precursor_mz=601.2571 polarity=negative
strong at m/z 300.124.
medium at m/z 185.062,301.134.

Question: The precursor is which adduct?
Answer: [2M-H]-
Question: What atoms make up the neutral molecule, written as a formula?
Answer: C17H19NO4
Question: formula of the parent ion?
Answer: C34H37N2O8-
Question: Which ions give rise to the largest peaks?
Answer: 300.124 C17H18NO4-; 185.062 C12H9O2-
Question: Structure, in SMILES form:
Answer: c1ccc2c(CC(=O)N3CCCC3C(=O)O)c(CC)oc2c1
Question: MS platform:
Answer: Bruker timsTOF Pro 2
Question: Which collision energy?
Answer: 20 eV
Question: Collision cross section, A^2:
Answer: 243.6
